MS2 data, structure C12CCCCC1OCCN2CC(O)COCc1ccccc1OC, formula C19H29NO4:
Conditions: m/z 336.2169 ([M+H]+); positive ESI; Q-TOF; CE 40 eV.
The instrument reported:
214.144 ... 34
121.065 ... 1000
93.070 ... 152
91.054 ... 878
